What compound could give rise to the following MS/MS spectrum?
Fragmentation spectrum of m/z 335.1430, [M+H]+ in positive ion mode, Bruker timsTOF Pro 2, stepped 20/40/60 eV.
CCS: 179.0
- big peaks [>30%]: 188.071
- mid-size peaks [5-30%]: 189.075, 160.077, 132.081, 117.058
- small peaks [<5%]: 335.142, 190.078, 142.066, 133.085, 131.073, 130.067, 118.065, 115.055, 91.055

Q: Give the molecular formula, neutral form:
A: C17H22N2O3S
Q: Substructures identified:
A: amide, lactam, benzene ring
Q: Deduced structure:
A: CC1CN(C(=O)c2ccc3c(c2)CCC(=O)N3C)CCS(=O)C1
